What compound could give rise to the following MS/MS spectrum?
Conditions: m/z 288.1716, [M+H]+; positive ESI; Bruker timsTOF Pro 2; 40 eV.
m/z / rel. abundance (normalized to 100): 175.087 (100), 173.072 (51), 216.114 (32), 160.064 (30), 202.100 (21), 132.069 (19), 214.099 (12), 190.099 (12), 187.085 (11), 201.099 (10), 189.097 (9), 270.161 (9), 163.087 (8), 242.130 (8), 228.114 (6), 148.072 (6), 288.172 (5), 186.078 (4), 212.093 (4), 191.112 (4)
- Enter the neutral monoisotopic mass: 287.1634
- PRECURSOR_FORMULA: C16H22N3O2+
- What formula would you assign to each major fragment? 216.114 C12H14N3O+; 214.099 C12H12N3O+; 202.100 C11H12N3O+; 190.099 C10H12N3O+; 175.087 C10H11N2O+; 173.072 C10H9N2O+; 160.064 C9H8N2O+; 132.069 C8H8N2+
- m/z 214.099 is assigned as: C12H12N3O+
- what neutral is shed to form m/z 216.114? C4H8O
- Which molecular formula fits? C16H21N3O2
- How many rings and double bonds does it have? 8
- Key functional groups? alcohol; methoxy; aniline nitrogen; benzene ring
- Which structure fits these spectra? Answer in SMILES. COc1ccc2nc(N3CCCC(O)CC3)c(C)nc2c1
